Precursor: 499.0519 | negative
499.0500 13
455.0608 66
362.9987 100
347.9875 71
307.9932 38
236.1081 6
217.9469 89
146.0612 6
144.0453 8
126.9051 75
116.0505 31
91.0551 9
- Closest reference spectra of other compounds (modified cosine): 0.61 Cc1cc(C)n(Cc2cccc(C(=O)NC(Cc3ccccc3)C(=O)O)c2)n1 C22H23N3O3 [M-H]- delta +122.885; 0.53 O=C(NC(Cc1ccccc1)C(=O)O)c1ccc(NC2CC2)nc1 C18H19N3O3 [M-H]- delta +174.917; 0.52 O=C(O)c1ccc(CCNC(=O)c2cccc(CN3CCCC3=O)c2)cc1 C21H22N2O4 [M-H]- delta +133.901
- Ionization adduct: [M-H]-
- Neutral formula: C23H21IN2O3
- Which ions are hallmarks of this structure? 126.9051 = iodide
- Inferred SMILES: O=C(O)c1cc(I)ccc1NC(=O)C(Cc1ccccc1)NCc1ccccc1
- MS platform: Orbitrap ID-X
- Which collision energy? NCE 30
